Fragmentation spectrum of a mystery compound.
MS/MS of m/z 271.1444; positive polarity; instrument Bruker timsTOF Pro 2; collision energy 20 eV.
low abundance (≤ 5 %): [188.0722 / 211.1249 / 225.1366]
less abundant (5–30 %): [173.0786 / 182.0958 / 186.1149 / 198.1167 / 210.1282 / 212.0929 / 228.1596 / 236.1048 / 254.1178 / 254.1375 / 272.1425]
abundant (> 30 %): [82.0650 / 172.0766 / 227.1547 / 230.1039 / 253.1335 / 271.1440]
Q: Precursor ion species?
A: [M+H]+
Q: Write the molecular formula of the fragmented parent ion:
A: C16H19N2O2+
Q: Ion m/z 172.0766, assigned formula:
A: C11H10NO+
Q: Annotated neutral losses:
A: H2O (water) to 253.1335
Q: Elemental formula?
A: C16H18N2O2
Q: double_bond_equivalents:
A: 9
Q: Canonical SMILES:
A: CCc1cccc2[nH]c(C(=O)NC34COCC3C4)cc12
